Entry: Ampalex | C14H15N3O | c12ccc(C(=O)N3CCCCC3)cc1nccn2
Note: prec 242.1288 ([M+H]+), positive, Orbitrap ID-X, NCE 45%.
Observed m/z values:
above 30% of base peak: 157.0398 [C9H5N2O+]. 5-30%: 69.0698 [C5H9+]; 147.0555; 242.1296 [C14H16N3O+]. below 5%: 112.0757 [C6H10NO+].
